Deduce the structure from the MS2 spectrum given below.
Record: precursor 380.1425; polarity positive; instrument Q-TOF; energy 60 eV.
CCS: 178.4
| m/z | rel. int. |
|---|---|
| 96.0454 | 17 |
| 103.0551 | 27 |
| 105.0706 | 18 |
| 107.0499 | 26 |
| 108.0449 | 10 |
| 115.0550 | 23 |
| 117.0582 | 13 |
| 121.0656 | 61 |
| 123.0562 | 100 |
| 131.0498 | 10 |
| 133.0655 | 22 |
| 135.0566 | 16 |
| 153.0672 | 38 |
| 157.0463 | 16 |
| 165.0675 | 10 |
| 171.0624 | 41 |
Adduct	[M+H]+
Formula	C18H19F2N3O4
Smiles	O=C(Cn1cnc2c(c1=O)COCC2)NCCc1ccc(OC(F)F)cc1
